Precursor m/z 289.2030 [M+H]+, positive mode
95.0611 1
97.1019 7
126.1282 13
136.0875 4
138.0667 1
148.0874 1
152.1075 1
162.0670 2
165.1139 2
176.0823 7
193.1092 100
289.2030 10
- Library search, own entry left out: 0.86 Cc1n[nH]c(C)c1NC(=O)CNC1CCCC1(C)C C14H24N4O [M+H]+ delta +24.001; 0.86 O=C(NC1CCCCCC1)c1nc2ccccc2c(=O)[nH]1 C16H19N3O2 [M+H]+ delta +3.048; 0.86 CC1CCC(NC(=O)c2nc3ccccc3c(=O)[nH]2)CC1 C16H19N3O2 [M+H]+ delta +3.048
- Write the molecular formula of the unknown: C16H24N4O
- Formula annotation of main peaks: 193.1092 C9H13N4O+, 176.0823 C9H10N3O+, 136.0875 C7H10N3+, 126.1282 C8H16N+, 97.1019 C7H13+
- What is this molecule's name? N-{[3-(1,5-dimethyl-1H-pyrazol-4-yl)-1,2-oxazol-5-yl]methyl}-2,2-dimethylcyclopentan-1-amine
- Structure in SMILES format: Cc1c(-c2cc(CNC3CCCC3(C)C)on2)cnn1C
- Instrument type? Bruker timsTOF Pro 2
- Energy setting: 20 eV
- CCS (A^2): 181.4
